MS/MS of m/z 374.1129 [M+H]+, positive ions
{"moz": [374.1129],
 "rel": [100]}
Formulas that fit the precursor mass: C14H25Cl2NO6 (-0.7 ppm), C21H15N3O4 (-1.7 ppm), C15H29Cl2NOS2 (-3.1 ppm), C14H15N9O2S (-3.5 ppm); 61 CHNOPSFCl formulas within 5 ppm. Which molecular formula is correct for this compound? C21H15N3O4. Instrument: Orbitrap ID-X. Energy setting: NCE 20.
